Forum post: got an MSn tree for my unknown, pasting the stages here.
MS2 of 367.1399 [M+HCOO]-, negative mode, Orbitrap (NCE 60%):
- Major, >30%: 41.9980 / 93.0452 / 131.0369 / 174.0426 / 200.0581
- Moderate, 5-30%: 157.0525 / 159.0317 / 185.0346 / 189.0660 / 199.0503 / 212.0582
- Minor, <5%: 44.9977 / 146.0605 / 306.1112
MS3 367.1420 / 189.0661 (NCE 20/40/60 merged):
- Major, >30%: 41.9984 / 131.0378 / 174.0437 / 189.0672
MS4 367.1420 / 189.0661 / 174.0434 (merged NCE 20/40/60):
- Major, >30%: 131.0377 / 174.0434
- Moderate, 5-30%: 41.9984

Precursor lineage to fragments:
C19H19N4O4-, minus C9H10N2O2 gives C10H9N2O2-, minus CH3 gives C9H6N2O2-
Q: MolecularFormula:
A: C18H18N4O2
Q: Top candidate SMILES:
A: COc1ccc2cc(C(=O)NC3CN(c4ccccn4)C3)[nH]c2c1
